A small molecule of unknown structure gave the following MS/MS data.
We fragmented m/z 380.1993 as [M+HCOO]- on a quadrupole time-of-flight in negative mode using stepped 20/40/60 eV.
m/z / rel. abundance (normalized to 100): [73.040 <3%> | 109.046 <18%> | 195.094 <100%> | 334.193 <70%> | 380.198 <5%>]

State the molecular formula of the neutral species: C18H26FN3O2. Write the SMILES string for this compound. CC1CCCCC1NC(=O)NCC(=O)NCCc1ccc(F)cc1. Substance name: N-[2-(4-fluorophenyl)ethyl]-2-{[(2-methylcyclohexyl)carbamoyl]amino}acetamide.
